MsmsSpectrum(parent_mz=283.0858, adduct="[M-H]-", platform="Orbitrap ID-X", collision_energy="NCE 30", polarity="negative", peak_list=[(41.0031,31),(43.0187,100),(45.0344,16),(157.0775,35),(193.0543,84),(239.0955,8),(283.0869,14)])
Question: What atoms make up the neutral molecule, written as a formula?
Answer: C13H17ClN2O3
Question: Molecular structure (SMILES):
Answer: CCOC1CCCN(c2ncc(C(=O)O)cc2Cl)C1
